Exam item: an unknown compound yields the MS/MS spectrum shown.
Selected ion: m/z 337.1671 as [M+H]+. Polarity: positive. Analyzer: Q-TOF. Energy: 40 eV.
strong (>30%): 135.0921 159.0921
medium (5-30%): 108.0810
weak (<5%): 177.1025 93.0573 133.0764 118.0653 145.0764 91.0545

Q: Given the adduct [M+H]+, what is the neutral mass? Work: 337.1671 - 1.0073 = 336.1598 Da.
formula_candidates=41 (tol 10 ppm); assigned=C19H20N4O2; error=+3.6 ppm; rdbe=12
Going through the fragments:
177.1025 C10H13N2O+, loss of C9H8N2O
159.0921 C10H11N2+, loss of C9H10N2O2
135.0921 C8H11N2+, loss of C11H10N2O2
133.0764 C8H9N2+, loss of C11H12N2O2
108.0810 C7H10N+, loss of C12H11N3O2
Putative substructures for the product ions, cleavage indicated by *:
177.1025 *CNc1cc(C)ccc1NC(C)=O
135.0921 *CNc1cc(C)ccc1N*
133.0764 *CNc1cc(C)ccc1N*
The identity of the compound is C(C)(=O)Nc1ccc(C)cc1NCc1nc(-c2cccc(C)c2)no1, formula C19H20N4O2.
